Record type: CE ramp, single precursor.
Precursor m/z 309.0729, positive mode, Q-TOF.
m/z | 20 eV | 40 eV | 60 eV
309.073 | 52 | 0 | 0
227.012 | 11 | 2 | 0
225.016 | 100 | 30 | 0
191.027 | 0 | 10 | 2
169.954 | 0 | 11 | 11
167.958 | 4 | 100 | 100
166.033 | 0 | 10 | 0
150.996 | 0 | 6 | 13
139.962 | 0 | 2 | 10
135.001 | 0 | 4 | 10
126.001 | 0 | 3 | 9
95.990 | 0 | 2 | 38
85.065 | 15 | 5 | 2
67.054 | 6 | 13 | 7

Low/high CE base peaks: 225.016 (C9H9N2OS2+) / 167.958 (C6H2NOS2+).
ADDUCT	[M+H]+
FORMULA	C14H16N2O2S2
SMILES	C=CCn1c(SC2CCOCC2)nc2ccsc2c1=O
